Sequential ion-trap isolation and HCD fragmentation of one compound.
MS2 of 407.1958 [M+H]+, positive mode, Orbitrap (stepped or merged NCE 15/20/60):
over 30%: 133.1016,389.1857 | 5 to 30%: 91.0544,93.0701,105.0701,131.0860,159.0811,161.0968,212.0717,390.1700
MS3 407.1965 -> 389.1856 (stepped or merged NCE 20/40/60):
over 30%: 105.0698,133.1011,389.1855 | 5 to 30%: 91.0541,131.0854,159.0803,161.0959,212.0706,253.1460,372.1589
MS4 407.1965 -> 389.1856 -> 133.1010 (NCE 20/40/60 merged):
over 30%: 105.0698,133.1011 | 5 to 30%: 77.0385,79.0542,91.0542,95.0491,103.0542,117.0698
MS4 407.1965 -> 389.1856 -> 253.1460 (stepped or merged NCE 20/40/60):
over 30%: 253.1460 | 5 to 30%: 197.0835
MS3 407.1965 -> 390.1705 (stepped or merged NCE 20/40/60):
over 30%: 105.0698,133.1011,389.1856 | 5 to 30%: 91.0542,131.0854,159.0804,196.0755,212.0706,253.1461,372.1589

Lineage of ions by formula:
C24H27N2O4+ -(H2O)-> C24H25N2O3+ -(C14H12N2O3)-> C10H13+
C24H27N2O4+ -(H2O)-> C24H25N2O3+ -(C7H6NO2)-> C17H19NO+
C24H27N2O4+ -(H3N)-> C24H24NO4+
Molecular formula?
C24H26N2O4
Deduced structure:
NC(=O)c1cccc(Oc2ccc(NC(=O)C34CC5CC(CC(O)(C5)C3)C4)cc2)c1
